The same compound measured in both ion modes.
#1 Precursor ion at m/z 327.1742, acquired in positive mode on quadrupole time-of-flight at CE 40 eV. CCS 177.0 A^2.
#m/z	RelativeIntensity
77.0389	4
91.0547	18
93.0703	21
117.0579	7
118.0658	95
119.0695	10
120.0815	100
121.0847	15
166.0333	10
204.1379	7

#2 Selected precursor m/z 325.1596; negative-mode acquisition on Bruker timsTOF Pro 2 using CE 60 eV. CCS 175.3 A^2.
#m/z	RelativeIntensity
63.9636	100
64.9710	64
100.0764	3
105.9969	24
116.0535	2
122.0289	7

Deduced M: 326.1669 from 327.1742 as [M+H]+; 326.1669 from 325.1596 as [M-H]-.
{"formula": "C16H26N2O3S", "fragments": "from the [M+H]+ precursor, 166.0333 C8H8NOS+, 120.0815 C8H10N+, 118.0658 C8H8N+, 93.0703 C7H9+, 91.0547 C7H7+", "smiles": "CC(C)NS(=O)(=O)Cc1ccccc1CNC(=O)C(C)(C)C", "name": "2,2-dimethyl-N-[(2-{[(propan-2-yl)sulfamoyl]methyl}phenyl)methyl]propanamide"}
